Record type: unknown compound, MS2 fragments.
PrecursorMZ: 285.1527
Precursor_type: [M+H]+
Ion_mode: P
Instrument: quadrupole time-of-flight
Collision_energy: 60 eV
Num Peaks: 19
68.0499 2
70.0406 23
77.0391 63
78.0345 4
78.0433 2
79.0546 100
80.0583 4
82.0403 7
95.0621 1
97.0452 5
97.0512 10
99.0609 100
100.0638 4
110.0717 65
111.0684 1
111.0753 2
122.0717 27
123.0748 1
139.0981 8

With [M+H]+ as the ion type, we get M = 285.1527 - 1.0073 = 284.1454.
Mass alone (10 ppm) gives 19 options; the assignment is C13H18F2N4O, error +2.0 ppm, RDBE 6.
MS2 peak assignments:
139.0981 C6H11N4+, loss of C7H8F2O
122.0717 C6H8N3+, loss of C7H11F2NO
110.0717 C5H8N3+, loss of C8H11F2NO
99.0609 C6H8F+, loss of C7H11FN4O
97.0512 C3H5N4+, loss of C10H14F2O
82.0403 C3H4N3+, loss of C10H15F2NO
79.0546 C6H7+, loss of C7H12F2N4O
77.0391 C6H5+, loss of C7H14F2N4O
70.0406 C2H4N3+, loss of C11H15F2NO
Spectrum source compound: O=C(NCc1nncn1C1CC1)C1CCCC(F)(F)C1, C13H18F2N4O.
